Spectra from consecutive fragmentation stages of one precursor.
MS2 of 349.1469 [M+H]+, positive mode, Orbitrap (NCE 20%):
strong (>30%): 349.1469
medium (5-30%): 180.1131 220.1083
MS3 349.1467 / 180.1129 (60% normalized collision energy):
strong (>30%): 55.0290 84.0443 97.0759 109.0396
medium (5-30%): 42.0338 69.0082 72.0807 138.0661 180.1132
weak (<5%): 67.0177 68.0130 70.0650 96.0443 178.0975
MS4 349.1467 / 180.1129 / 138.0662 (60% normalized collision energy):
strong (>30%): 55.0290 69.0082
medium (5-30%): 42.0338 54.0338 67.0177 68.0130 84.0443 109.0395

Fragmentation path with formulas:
C17H19F2N4O2+, minus C8H5F2NO gives C9H14N3O+, minus C3H6 gives C6H8N3O+
Q: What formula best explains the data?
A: C17H18F2N4O2
Q: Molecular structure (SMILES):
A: Cc1cc(OCC(=O)Nc2ccc(F)cc2F)nc(N2CCCC2)n1
